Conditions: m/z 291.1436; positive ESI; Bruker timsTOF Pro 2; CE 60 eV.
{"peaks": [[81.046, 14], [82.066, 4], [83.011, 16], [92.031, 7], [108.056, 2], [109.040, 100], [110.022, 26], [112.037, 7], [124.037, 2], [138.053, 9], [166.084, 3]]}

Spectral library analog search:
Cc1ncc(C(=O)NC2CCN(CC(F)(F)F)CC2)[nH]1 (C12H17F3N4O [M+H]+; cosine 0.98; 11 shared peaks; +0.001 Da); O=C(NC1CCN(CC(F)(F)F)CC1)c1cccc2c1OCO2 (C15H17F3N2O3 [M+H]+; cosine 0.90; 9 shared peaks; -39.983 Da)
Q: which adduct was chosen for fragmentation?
[M+H]+
Neutral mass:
290.1354
Anyone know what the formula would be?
C12H17F3N4O
For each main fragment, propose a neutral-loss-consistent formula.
138.053 C5H7F3N+, 110.022 C3H3F3N+, 109.040 C5H5N2O+, 92.031 C3H4F2N+, 83.011 C2H2F3+
Elucidated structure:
c1(C(=O)NC2CCN(CC(F)(F)F)CC2)cn(C)cn1
